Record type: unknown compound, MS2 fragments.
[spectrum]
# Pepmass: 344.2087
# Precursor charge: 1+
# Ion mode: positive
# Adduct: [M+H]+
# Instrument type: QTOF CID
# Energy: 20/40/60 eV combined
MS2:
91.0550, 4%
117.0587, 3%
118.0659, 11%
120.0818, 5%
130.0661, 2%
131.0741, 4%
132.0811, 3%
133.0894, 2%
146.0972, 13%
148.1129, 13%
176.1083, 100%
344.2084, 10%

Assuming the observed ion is [M+H]+, M is 344.2087 - 1.0073 = 343.2014 Da.
Accurate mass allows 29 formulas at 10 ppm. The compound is C18H25N5O2 (+1.7 ppm, 9 rings plus double bonds).
Key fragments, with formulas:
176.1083 C11H14NO+, loss of C7H12N4O
148.1129 C10H14N+, loss of C8H12N4O2
146.0972 C10H12N+, loss of C8H14N4O2
120.0818 C8H10N+, loss of C10H16N4O2
118.0659 C8H8N+, loss of C10H18N4O2
Cleaved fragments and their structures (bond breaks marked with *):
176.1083 *Cc1ccccc1N1CCOCC1
120.0818 *CNCc1ccccc1*
118.0659 *CNCc1ccccc1*
Answer: C18H25N5O2, c1ccc(N2CCOCC2)c(CNCC2CCC(c3ncn[nH]3)O2)c1
